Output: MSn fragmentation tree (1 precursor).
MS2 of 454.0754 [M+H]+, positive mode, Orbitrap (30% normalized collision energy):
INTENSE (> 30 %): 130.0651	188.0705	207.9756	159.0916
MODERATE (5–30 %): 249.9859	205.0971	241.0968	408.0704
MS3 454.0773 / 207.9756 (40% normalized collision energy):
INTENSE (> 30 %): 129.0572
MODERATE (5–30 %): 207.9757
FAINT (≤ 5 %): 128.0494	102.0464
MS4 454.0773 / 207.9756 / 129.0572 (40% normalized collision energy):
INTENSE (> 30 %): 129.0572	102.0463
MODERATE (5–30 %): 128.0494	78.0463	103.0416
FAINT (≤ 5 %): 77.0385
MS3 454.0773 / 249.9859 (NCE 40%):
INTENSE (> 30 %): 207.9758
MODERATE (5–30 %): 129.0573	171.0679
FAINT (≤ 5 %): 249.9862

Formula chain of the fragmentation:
C22H21BrN3O3+, minus C13H14N2O3 gives C9H7BrN+, minus Br gives C9H7N+
C22H21BrN3O3+, minus C11H12N2O2 gives C11H9BrNO+
Formula	C22H20BrN3O3
Smiles	O=C(CCn1ccc2c(Br)cccc21)NC(Cc1c[nH]c2ccccc12)C(=O)O
